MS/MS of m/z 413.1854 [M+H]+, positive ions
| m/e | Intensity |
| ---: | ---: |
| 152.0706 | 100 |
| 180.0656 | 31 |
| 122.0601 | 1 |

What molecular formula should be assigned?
C18H28N4O5S
Total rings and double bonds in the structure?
7
2D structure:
Cc1cc(=O)c(OCC(=O)N2CCCN(S(=O)(=O)N3CCCC3)CC2)cn1C
Instrument:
Orbitrap ID-X
Energy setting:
NCE 60
